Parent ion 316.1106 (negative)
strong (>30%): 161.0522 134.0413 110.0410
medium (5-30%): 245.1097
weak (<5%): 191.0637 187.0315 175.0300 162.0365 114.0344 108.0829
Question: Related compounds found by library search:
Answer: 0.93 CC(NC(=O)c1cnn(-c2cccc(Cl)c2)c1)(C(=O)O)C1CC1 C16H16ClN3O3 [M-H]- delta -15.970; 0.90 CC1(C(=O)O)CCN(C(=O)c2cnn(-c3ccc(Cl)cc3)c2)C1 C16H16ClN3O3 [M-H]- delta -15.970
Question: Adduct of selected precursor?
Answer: [M-H]-
Question: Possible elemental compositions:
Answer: C16H16FN3O3 (+1.0 ppm), C11H20ClN7S (-3.4 ppm), C15H21ClFNO3 (-4.8 ppm), C11H22F2NO5P (-7.9 ppm), C11H22F3N3S2 (-9.0 ppm); 50 CHNOPSFCl formulas within 10 ppm
Question: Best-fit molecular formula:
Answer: C16H16FN3O3
Question: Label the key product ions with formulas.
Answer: 161.0522 C9H6FN2-
Question: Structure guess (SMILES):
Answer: O=C(NC(CC1CC1)C(=O)O)c1cnn(-c2ccc(F)cc2)c1
Question: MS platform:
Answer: Bruker timsTOF Pro 2
Question: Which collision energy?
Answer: 40 eV
Question: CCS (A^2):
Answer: 182.2
